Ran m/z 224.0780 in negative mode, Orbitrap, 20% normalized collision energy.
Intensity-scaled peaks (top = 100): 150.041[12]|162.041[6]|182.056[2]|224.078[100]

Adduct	[M-H]-
Formula	C8H11N5O3
Fragments	162.041 C6H4N5O-, 150.041 C5H4N5O-
Class	Imidazopyrimidines / Purines and purine derivatives
Np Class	Alkaloids > Pseudoalkaloids > pteridine alkaloids
Smiles	Nc1nc(=O)c2ncn(COCCO)c2[nH]1
Name	acyclovir
